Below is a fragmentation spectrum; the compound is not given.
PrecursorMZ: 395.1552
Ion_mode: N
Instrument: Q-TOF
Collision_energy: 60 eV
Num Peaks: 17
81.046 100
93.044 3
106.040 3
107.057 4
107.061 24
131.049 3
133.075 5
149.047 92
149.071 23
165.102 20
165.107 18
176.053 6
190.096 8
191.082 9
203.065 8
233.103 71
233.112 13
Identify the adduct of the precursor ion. [M-H]-
Candidate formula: C21H24N4O2S
RDBE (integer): 12
Compound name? 5-methyl-N-[5-methyl-4-(4-methylphenyl)-1,3-thiazol-2-yl]-1-(oxan-4-yl)-1H-pyrazole-4-carboxamide
Inferred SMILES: Cc1ccc(-c2nc(NC(=O)c3cnn(C4CCOCC4)c3C)sc2C)cc1
